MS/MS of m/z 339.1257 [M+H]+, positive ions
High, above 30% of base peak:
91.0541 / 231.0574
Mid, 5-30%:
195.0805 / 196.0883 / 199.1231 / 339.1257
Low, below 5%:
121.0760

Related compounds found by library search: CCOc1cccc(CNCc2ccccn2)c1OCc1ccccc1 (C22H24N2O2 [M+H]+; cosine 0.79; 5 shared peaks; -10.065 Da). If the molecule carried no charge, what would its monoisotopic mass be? 338.1186. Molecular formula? C20H19ClN2O. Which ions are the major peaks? 231.0574 C14H12ClO+; 199.1231 C13H15N2+; 195.0805 C14H11O+; 91.0541 C7H7+. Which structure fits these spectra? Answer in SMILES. Clc1ccc(OCc2ccccc2)c(CNCc2ccncc2)c1. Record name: N-[2-(benzyloxy)-5-chlorobenzyl]-N-(4-pyridinylmethyl)amine. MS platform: Orbitrap ID-X. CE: NCE 20%.
